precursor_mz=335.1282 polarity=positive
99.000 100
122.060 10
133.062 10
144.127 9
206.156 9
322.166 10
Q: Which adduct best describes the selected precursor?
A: [M+H]+
Q: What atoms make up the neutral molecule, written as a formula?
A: C16H19ClN4O2
Q: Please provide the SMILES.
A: Cc1ccc(C(=O)N2CCN(C)C(c3nc(C)no3)C2)c(Cl)c1
Q: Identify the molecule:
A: 4-(2-chloro-4-methylbenzoyl)-1-methyl-2-(3-methyl-1,2,4-oxadiazol-5-yl)piperazine
Q: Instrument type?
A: Bruker timsTOF Pro 2
Q: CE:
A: 60 eV
Q: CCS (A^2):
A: 256.2
